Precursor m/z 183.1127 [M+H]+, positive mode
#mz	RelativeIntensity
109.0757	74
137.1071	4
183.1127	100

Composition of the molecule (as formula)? C9H14N2O2. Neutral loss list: CH2O2 (formic acid (or H2O + CO)) to 137.1071. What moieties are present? carboxylic acid; pyrazole. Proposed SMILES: [nH]1nc(C)c(CC(C)C(=O)O)c1C. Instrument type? Orbitrap ID-X. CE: 20% (normalized).
